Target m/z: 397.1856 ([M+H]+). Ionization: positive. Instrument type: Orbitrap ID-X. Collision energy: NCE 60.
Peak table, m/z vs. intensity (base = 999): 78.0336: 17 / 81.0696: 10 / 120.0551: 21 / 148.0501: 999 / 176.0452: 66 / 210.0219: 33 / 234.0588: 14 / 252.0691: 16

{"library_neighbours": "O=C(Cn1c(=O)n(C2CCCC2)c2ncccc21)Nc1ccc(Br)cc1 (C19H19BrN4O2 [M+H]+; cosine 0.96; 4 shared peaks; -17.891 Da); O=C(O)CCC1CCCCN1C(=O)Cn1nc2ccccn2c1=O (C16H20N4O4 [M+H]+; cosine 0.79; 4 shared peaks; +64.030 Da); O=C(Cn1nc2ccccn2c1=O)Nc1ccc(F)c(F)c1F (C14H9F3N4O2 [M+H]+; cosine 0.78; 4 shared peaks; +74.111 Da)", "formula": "C21H24N4O4", "precursor_ion": "C21H25N4O4+", "fragments": "176.0452 C8H6N3O2+; 148.0501 C7H6N3O+", "rdbe": "12", "groups": "amide; methoxy; benzene ring; pyridine; imidazole", "smiles": "COc1ccc(OC)c(NC(=O)Cn2c(=O)n(C3CCCC3)c3ncccc32)c1", "name": "2-{3-CYCLOPENTYL-2-OXO-1H,2H,3H-IMIDAZO[4,5-B]PYRIDIN-1-YL}-N-(2,5-DIMETHOXYPHENYL)ACETAMIDE"}
